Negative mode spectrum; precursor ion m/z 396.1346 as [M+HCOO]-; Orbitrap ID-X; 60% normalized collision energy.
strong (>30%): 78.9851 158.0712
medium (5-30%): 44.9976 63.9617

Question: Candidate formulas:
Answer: C15H21N5O3S (-0.3 ppm), C9H20F3N5O6 (-0.5 ppm), C10H24F3N5OS2 (-3.0 ppm); 31 CHNOPSFCl formulas within 5 ppm
Question: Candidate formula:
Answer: C15H21N5O3S
Question: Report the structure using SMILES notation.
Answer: Cc1cc(-c2ccncc2)nn1CCNC(=O)CN(C)S(C)(=O)=O
